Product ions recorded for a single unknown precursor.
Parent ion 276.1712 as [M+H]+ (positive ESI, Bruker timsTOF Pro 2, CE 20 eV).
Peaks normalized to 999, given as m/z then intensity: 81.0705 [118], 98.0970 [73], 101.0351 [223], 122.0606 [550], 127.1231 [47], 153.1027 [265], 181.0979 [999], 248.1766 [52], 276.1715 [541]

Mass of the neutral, [M+H]+ basis: 276.1712 - 1.0073 = 275.1639 Da
Against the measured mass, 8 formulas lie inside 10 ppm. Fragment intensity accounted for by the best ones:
C8H21N9S -0.5 ppm, 53%
C15H21N3O2 +2.0 ppm, 100%
C8H18FN9O +7.6 ppm, 45%
Only C15H21N3O2 explains m/z 101.0351, assigning it to C3H5N2O2+; C8H21N9S does not.
C15H21N3O2 was retained as the molecular formula: +2.0 ppm, RDBE 7, best fragment agreement.
What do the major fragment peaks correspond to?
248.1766 C14H22N3O+, loss of carbon monoxide (CO)
181.0979 C9H13N2O2+, loss of C6H9N
153.1027 C8H13N2O+, loss of C7H9NO
122.0606 C7H8NO+, loss of C8H14N2O
101.0351 C3H5N2O2+, loss of C12H17N
98.0970 C6H12N+, loss of C9H10N2O2
81.0705 C6H9+, loss of C9H13N3O2
It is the C15H21N3O2 compound drawn as Cc1cc(C)c(C(=O)N2CC(=O)NC3CCCCC32)[nH]1.
